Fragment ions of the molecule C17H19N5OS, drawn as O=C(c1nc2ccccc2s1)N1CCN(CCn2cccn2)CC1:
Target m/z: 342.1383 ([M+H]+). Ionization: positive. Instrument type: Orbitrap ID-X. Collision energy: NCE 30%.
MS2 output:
- major [>30%]: 274.1007 [C14H16N3OS+], 231.0587 [C12H11N2OS+]
- moderate [5-30%]: 342.1381 [C17H20N5OS+], 205.0431 [C10H9N2OS+], 139.0866 [C7H11N2O+]
- minor [<5%]: 180.0115, 162.0373, 112.0995 [C6H12N2+]
